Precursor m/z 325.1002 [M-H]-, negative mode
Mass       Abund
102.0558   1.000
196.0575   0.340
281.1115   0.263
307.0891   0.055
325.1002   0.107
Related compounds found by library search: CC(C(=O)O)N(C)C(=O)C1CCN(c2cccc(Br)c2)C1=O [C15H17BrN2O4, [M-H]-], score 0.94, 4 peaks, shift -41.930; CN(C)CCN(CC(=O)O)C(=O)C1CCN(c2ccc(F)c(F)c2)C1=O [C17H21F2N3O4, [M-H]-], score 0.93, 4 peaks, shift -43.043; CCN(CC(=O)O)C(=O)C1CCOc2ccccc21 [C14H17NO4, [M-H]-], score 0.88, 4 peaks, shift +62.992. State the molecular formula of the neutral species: C15H16F2N2O4. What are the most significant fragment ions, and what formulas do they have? 281.1115 C14H15F2N2O2-; 196.0575 C10H8F2NO-; 102.0558 C4H8NO2-. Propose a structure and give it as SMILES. CC(C(=O)O)N(C)C(=O)C1CCN(c2cc(F)cc(F)c2)C1=O. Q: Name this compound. 2-{1-[1-(3,5-difluorophenyl)-2-oxopyrrolidin-3-yl]-N-methylformamido}propanoic acid. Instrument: Bruker timsTOF Pro 2. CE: 20 eV. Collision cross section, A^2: 261.9.
